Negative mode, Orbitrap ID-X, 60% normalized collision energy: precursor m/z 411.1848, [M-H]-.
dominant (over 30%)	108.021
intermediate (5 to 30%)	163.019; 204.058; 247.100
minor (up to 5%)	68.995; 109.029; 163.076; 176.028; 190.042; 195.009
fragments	247.100 C14H16ClN2-; 204.058 C12H11ClN-; 163.076 C10H11O2-
formula	C24H29ClN2O2
groups	secondary amine, benzene ring, indole, aryl chloride
smiles	c1[nH]c2ccc(Cl)cc2c1CC(C)(C)NCCOc1ccccc1OCC1CC1
